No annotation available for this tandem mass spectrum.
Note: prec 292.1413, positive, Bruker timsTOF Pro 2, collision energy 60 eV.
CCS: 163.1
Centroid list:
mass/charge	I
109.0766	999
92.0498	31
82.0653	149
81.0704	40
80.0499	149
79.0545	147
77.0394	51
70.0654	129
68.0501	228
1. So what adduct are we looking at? [M+Na]+
2. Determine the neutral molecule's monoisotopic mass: 269.1528
3. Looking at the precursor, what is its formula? C16H19N3NaO+
4. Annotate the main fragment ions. 109.0766 C6H9N2+, 82.0653 C5H8N+, 68.0501 C4H6N+
5. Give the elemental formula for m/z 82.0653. C5H8N+
6. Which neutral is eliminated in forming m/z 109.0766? C10H10NNaO
7. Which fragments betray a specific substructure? 77.0394 = phenyl
8. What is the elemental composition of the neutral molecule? C16H19N3O
9. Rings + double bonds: 9
10. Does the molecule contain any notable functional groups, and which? phenol, tertiary amine, aniline nitrogen, benzene ring, pyridine, piperazine
11. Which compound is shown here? 2-{4-[(pyridin-3-yl)methyl]piperazin-1-yl}phenol
12. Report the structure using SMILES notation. C1CN(Cc2cccnc2)CCN1c1ccccc1O
